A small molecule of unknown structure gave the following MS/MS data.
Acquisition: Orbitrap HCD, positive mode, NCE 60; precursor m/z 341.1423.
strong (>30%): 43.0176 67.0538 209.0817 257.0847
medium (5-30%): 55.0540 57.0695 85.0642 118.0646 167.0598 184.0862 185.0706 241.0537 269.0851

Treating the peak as [M+H]+ leaves a neutral of 341.1423 - 1.0073 = 340.1350 Da.
Mass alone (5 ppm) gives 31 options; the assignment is C18H20N4OS, error -2.2 ppm, RDBE 11.
MS2 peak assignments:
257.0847 C13H13N4S+, loss of C5H8O
209.0817 C12H9N4+, loss of C6H12OS
85.0642 C5H9O+, loss of C13H12N4S
67.0538 C5H7+, loss of C13H14N4OS
43.0176 C2H3O+, loss of C16H18N4S
Structural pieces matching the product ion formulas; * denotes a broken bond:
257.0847 *Nc1nc(SC)nc(-c2ccc(C)cc2)c1C#N
209.0817 *Nc1nc(*)nc(-c2ccc(C)cc2)c1C#N
85.0642 *CC1CCCO1
In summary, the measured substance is CSc1nc(NCC2CCCO2)c(C#N)c(-c2ccc(C)cc2)n1, of composition C18H20N4OS.
